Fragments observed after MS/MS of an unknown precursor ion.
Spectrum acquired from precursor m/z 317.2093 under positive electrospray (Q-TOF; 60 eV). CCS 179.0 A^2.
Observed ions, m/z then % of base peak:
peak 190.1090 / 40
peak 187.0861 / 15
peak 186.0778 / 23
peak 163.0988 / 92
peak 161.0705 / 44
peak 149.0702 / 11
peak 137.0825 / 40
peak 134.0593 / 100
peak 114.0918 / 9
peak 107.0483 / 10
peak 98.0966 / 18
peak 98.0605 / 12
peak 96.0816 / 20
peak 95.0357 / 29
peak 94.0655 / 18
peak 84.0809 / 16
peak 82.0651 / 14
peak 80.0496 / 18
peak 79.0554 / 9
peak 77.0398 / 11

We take [M+H]+, so the intact neutral weighs 317.2093 - 1.0073 = 316.2020 Da.
Searched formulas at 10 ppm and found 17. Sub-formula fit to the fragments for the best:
C13H25FN6O2 -0.9 ppm, 57%
C14H29N4O2P -2.5 ppm, 69%
C16H24N6O +2.7 ppm, 100%
C15H28N2O5 +7.0 ppm, 49%
C16H24N6O explains the most fragment signal, so it is taken as the formula (+2.7 ppm, 8 rings plus double bonds).
Taking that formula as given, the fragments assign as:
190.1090 C9H12N5+, loss of C7H13NO
186.0778 C9H8N5+, loss of C7H17NO
163.0988 C8H11N4+, loss of C8H14N2O
98.0966 C6H12N+, loss of C10H13N5O
96.0816 C6H10N+, loss of C10H15N5O
94.0655 C6H8N+, loss of C10H17N5O
84.0809 C5H10N+, loss of C11H15N5O
82.0651 C5H8N+, loss of C11H17N5O
80.0496 C5H6N+, loss of C11H19N5O
Substructures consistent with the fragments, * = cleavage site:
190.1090 *CNc1cc(CCC)nc2ncnn12
163.0988 *c1cc(CCC)nc2ncnn12
98.0966 *CCN(C*)C1CC1
96.0816 *CCN(C*)C1CC1
It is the C16H24N6O compound drawn as CCCc1cc(NCC2CN(C3CC3)CCO2)n2ncnc2n1.
Because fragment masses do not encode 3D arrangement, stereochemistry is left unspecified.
